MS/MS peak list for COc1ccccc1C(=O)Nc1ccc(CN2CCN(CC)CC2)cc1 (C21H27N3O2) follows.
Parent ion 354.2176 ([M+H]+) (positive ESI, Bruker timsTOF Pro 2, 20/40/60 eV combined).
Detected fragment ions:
masses <- c(77.039, 92.026, 135.045, 240.103)
heights <- c(12, 3, 100, 39)
ann <- c("C6H5+", NA, "C8H7O2+", "C15H14NO2+")
